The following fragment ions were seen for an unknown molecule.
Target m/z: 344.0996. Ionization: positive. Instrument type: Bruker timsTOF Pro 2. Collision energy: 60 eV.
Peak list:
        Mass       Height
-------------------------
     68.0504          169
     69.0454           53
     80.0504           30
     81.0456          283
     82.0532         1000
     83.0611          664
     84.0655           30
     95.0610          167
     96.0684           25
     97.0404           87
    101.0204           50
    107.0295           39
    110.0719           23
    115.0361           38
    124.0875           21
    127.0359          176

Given [M+H]+, one obtains M = 344.0996 - 1.0073 = 343.0923 Da.
Mass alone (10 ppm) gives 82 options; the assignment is C13H15F2N5O2S, error +2.5 ppm, RDBE 8.
Observed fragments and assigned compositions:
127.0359 C7H5F2+, loss of C6H11N5O2S
115.0361 C6H5F2+, loss of C7H11N5O2S
107.0295 C7H4F+, loss of C6H12FN5O2S
83.0611 C4H7N2+, loss of C9H9F2N3O2S
82.0532 C4H6N2+, loss of C9H10F2N3O2S
69.0454 C3H5N2+, loss of C10H11F2N3O2S
68.0504 C4H6N+, loss of C9H10F2N4O2S
Substructure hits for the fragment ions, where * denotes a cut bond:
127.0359 *c1cc(F)c(C)cc1F
115.0361 *c1cc(F)c(*)cc1F
83.0611 *NC1CNCC1*
82.0532 *NC1CNCC1*
Result: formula C13H15F2N5O2S, SMILES n1(C2CNCC2NS(=O)(=O)c2cc(F)c(C)cc2F)ccnn1
